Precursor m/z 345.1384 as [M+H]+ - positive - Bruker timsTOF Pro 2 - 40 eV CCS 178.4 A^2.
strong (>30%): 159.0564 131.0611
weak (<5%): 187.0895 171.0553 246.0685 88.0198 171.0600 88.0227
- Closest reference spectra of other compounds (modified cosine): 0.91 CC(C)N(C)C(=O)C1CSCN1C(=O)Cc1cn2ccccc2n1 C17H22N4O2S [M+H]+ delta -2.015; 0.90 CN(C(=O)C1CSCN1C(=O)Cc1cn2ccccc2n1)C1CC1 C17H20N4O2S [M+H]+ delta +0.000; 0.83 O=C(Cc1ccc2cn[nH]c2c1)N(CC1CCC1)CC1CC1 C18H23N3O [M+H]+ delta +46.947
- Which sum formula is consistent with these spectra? C17H20N4O2S
- Propose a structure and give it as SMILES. O=C(C1CSCN1C(=O)Cc1cn2ccccc2n1)N1CCCC1
